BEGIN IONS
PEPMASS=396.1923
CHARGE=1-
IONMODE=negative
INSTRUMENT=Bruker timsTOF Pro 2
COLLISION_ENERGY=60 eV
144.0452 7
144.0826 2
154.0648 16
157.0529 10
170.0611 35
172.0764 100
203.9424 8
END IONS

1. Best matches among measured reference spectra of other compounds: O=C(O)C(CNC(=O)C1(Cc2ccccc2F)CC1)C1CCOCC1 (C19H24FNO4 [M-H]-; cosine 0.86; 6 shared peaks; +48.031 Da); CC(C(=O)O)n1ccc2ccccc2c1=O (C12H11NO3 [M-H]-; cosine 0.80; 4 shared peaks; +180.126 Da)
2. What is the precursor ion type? [M+HCOO]-
3. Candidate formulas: C21H25N3O2 (-1.7 ppm), C19H24F3N3 (+5.3 ppm), C13H30ClN7S (-8.8 ppm); 29 CHNOPSFCl formulas within 10 ppm
4. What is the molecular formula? C21H25N3O2
5. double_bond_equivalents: 11
6. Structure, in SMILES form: CCCC(C(=O)NC(C)c1ccc2c(c1)CCC(=O)N2)c1ccccn1
7. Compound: N-[1-(2-oxo-1,2,3,4-tetrahydroquinolin-6-yl)ethyl]-2-(pyridin-2-yl)pentanamide
